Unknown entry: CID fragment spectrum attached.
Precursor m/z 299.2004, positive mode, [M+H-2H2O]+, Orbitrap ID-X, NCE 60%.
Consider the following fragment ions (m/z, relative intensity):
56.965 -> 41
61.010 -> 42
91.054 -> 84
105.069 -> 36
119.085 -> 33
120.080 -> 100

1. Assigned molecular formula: C20H30O4
2. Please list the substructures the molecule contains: lactone; alcohol
3. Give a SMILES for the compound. C1CC(O)C(C)(CO)C2CCC(C)=C(CCC3=CCOC3=O)C12C
4. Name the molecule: Deoxyandrographolide
